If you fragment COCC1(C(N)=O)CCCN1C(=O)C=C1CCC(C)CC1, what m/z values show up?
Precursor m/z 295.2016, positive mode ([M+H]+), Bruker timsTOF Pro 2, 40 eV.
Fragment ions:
Mz 67.0539, I 4, assignment C5H7+
Mz 82.0652, I 15, assignment C5H8N+
Mz 85.0647, I 2, assignment C5H9O+
Mz 109.1009, I 22, assignment C8H13+
Mz 114.0918, I 100, assignment C6H12NO+
CCS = 169.7
